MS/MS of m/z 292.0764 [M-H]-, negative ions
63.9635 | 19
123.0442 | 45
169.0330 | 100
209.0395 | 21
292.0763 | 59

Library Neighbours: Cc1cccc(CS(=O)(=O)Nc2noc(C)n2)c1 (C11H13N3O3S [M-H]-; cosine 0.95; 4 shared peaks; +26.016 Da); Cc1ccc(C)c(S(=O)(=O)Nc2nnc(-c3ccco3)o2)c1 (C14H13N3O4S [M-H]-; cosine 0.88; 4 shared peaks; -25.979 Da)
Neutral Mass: 293.0834
Formula: C13H15N3O3S
Groups: sulfonamide; benzene ring
Smiles: Cc1cccc(CS(=O)(=O)Nc2noc(C3CC3)n2)c1
Name: N-(5-cyclopropyl-1,2,4-oxadiazol-3-yl)-1-(3-methylphenyl)methanesulfonamide
Instrument: Bruker timsTOF Pro 2
Collision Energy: 20 eV
Ccs: 171.3
